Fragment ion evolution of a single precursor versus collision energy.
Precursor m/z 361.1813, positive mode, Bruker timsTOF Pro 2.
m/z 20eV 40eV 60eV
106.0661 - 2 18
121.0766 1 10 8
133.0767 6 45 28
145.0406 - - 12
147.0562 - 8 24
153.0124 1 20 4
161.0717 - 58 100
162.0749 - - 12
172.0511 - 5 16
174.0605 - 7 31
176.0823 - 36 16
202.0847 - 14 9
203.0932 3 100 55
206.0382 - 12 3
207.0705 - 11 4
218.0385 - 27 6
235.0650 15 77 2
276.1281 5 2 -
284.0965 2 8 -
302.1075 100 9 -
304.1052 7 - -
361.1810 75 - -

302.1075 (C14H16N5OS+) is most intense at low collision energy but is overtaken by 161.0717 (C9H9N2O+) at high collision energy.
ADDUCT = [M+H]+
FRAGMENTS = 302.1075 C14H16N5OS+, 176.0823 C9H10N3O+, 172.0511 C9H6N3O+, 161.0717 C9H9N2O+, 147.0562 C8H7N2O+, 145.0406 C8H5N2O+, 133.0767 C8H9N2+, 121.0766 C7H9N2+
FORMULA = C17H24N6OS
SMILES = CC(C)NC(=O)c1cnn2c1CC(CNc1nc(C3CC3)ns1)CC2
